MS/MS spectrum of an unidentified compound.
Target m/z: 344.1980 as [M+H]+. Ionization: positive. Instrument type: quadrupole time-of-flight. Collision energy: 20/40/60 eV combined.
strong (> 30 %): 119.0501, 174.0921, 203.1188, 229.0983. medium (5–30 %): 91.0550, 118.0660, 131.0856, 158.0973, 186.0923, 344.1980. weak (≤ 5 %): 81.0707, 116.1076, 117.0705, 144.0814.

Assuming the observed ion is [M+H]+, M is 344.1980 - 1.0073 = 343.1907 Da.
Tolerance 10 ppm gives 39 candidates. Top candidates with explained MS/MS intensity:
C10H27FN7O3P +3.0 ppm, 91%
C19H25N3O3 +3.3 ppm, 96%
C9H23F2N9O3 +4.5 ppm, 77%
C14H23F2N7O -7.3 ppm, 65%
C12H22FN9O2 +7.8 ppm, 95%
Candidate C19H25N3O3 preferred (+3.3 ppm, RDBE 9); candidates such as C12H22FN9O2 achieve the same coverage only with more heteroatom kinds.
Fragment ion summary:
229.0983 C13H13N2O2+, loss of C6H13NO
203.1188 C12H15N2O+, loss of C7H11NO2
186.0923 C12H12NO+, loss of C7H14N2O2
174.0921 C11H12NO+, loss of C8H14N2O2
158.0973 C11H12N+, loss of C8H14N2O3
118.0660 C8H8N+, loss of C11H18N2O3
91.0550 C7H7+, loss of C12H19N3O3
Structure: Cc1ccc(-c2nc(CCNC(=O)NC3CCC(O)CC3)co2)cc1 (C19H25N3O3).
